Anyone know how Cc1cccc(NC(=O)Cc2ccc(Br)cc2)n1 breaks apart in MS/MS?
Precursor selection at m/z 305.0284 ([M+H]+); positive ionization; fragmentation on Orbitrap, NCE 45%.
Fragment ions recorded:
- 65.0384/20
- 92.0493/57 [C6H6N+]
- 109.0759/999 [C6H9N2+]
- 110.0599/222
- 168.9648/409 [C7H6Br+]
- 208.0996/54 [C14H12N2+]
- 287.0183/66 [C14H12BrN2+]
